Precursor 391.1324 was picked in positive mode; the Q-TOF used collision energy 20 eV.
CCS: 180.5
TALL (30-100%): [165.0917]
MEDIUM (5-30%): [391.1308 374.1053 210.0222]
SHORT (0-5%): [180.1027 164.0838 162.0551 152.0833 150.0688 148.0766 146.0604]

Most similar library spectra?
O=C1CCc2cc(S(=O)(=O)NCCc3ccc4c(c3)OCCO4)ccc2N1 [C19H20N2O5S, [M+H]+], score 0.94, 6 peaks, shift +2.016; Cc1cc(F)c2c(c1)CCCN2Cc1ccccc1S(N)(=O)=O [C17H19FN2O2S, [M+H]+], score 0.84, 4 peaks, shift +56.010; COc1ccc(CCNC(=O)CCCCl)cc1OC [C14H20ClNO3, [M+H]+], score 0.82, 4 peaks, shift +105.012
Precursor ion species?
[M+H]+
Determine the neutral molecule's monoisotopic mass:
390.1249
Which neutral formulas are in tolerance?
C19H22N2O5S (+0.5 ppm), C13H20F5N4O2P (+1.8 ppm), C11H22Cl2F2N8O (-2.7 ppm), C16H20F2N2O7 (+3.2 ppm); 149 CHNOPSFCl formulas within 10 ppm
Composition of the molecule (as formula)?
C19H22N2O5S
Molecular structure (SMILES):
COc1ccc(CCNS(=O)(=O)c2ccc3c(c2)CC(=O)N3C)cc1OC
Annotated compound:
N-[2-(3,4-dimethoxyphenyl)ethyl]-1-methyl-2-oxo-2,3-dihydro-1H-indole-5-sulfonamide
